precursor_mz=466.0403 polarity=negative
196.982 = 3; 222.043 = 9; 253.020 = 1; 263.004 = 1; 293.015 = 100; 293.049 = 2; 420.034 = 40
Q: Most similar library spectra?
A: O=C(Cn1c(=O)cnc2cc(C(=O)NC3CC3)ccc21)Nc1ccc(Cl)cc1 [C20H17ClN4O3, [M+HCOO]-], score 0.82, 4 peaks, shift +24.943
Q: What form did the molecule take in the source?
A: [M+HCOO]-
Q: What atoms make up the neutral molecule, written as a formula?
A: C19H17Cl2N3O2S
Q: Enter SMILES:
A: OCc1cnc(SCC(=O)Nc2cccc(Cl)c2)n1Cc1ccc(Cl)cc1
Q: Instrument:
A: Orbitrap ID-X
Q: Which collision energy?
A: NCE 20
